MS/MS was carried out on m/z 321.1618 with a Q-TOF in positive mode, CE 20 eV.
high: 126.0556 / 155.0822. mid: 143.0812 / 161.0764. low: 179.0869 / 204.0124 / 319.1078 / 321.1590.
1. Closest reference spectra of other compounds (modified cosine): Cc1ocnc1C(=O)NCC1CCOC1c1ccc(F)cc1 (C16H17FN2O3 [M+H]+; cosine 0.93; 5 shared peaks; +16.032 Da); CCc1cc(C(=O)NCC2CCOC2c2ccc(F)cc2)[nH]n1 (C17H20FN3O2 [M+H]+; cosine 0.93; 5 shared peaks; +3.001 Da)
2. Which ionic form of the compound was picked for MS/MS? [M+H]+
3. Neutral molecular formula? C17H21FN2O3
4. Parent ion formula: C17H22FN2O3+
5. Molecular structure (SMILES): CNC(=O)C1(C(=O)NCC2CCOC2c2ccc(F)cc2)CC1
